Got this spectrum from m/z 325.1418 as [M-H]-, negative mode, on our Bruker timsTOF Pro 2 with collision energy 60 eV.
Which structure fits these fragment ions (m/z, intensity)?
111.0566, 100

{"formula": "C16H18N6O2", "smiles": "c1cccc(C(NC(=O)Nc2cn[nH]c2)c2noc(CCC)n2)c1", "name": "1-[phenyl(5-propyl-1,2,4-oxadiazol-3-yl)methyl]-3-(1H-pyrazol-4-yl)urea"}
